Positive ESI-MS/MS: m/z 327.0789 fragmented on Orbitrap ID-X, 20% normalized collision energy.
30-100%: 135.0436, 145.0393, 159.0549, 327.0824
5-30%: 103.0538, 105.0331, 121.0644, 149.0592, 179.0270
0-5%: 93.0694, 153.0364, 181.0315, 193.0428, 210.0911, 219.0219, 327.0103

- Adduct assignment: [M+H]+
- Formula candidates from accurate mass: C18H7FN6 (0.0 ppm), C16H16ClFO4 (-1.5 ppm), C17H14N2O3S (-2.7 ppm); 46 CHNOPSFCl formulas within 5 ppm
- Give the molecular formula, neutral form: C17H14N2O3S
- Parent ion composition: C17H15N2O3S+
- Assign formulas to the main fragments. 149.0592 C9H9O2+, 145.0393 C8H5N2O+, 135.0436 C8H7O2+, 121.0644 C8H9O+, 105.0331 C7H5O+
- Key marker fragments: 105.0331 = benzoyl
- Functional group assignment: ketone; phenol; thioether; benzene ring
- Tentative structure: Cc1ccc(O)c(C(=O)CSc2nnc(-c3ccccc3)o2)c1
